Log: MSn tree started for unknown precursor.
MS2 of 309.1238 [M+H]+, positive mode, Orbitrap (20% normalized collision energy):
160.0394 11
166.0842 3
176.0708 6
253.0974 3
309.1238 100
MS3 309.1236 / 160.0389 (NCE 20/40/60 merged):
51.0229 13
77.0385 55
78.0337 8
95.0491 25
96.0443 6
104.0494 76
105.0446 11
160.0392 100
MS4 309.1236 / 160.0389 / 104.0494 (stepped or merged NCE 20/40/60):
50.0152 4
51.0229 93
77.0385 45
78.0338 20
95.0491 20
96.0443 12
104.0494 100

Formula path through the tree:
C18H17N2O3+, minus C9H11NO gives C9H6NO2+, minus C2O2 gives C7H6N+
{"formula": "C18H16N2O3", "smiles": "CCC(=O)Nc1ccc(-c2nc3c(C)cccc3c(=O)o2)cc1"}
